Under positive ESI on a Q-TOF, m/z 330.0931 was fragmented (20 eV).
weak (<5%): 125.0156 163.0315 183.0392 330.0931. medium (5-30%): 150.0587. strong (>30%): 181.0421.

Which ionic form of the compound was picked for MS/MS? [M+H]+. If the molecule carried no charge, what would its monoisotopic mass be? 329.0852. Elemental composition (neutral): C15H20ClNO3S. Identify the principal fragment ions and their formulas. 181.0421 C10H10ClO+, 163.0315 C10H8Cl+, 150.0587 C5H12NO2S+, 125.0156 C7H6Cl+. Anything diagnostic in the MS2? 125.0156 = chlorobenzyl. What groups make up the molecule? amide; sulfone; benzene ring; aryl chloride. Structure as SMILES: CC1C(NC(=O)CCCc2ccc(Cl)cc2)CCS1(=O)=O.
